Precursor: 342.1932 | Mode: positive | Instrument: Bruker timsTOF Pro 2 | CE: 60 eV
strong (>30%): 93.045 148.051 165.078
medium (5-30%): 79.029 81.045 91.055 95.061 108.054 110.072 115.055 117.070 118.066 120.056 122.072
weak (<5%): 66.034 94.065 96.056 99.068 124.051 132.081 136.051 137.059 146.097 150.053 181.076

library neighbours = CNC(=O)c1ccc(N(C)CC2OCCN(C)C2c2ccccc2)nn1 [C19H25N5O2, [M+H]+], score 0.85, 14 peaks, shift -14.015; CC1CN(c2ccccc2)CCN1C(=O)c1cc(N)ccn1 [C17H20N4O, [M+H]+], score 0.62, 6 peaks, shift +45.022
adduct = [M+H]+
formula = C18H23N5O2
precursor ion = C18H24N5O2+
fragments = 165.078 C7H9N4O+; 148.051 C7H6N3O+; 93.045 C5H5N2+
rdbe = 10
smiles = CN(CC1OCCN(C)C1c1ccccc1)c1ccc(C(N)=O)nn1
name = 6-[methyl({[(2S,3S)-4-methyl-3-phenylmorpholin-2-yl]methyl})amino]pyridazine-3-carboxamide
